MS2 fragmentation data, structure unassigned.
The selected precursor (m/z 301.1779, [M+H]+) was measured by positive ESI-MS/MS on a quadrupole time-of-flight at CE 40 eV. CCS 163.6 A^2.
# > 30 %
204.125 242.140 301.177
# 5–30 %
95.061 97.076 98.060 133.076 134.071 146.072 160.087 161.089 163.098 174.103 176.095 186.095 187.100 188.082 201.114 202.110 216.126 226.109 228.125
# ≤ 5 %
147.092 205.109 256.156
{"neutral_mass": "300.1699", "precursor_ion": "C15H21N6O+", "fragments": "242.140 C13H16N5+, 204.125 C10H14N5+, 146.072 C8H8N3+", "formula": "C15H20N6O", "rdbe": "9", "groups": "lactam, aniline nitrogen, pyrazole", "smiles": "Cc1cc(C)n(-c2ccc(NC3CCC(=O)N(C)C3)nn2)n1"}
